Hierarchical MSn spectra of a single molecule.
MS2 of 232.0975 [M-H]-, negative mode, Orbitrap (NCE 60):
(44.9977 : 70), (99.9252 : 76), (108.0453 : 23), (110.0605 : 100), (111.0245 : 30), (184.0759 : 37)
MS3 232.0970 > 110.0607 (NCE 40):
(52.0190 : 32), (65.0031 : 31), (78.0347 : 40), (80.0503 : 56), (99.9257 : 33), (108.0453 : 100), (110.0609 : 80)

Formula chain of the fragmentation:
C13H14NO3- -(C7H6O2)-> C6H8NO-
So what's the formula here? C13H15NO3
2D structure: C(=O)(c1ccccc1)N1CCCCC1C(=O)O
